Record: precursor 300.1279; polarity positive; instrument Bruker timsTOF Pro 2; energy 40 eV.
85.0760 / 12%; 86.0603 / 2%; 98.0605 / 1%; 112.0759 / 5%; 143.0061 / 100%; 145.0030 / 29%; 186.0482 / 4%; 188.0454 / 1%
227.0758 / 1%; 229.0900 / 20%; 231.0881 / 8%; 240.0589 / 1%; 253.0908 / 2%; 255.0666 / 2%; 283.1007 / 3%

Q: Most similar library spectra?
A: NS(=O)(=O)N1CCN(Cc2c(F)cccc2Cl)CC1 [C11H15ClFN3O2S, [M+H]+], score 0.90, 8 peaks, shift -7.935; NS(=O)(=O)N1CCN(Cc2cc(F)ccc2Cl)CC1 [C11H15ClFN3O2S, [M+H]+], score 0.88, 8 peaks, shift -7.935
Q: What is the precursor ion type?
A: [M+H]+
Q: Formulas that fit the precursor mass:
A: C9H16F3N5O3 (+0.3 ppm), C14H19ClFN3O (+1.9 ppm), C14H22ClN3S (-5.6 ppm), C12H23F2NOS2 (+5.7 ppm), C10H23FN3O2PS (-8.8 ppm); 30 CHNOPSFCl formulas within 10 ppm
Q: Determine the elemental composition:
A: C14H19ClFN3O
Q: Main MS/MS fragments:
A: 229.0900 C11H15ClFN2+; 143.0061 C7H5ClF+; 85.0760 C4H9N2+
Q: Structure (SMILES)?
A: NCCC(=O)N1CCN(Cc2c(F)cccc2Cl)CC1
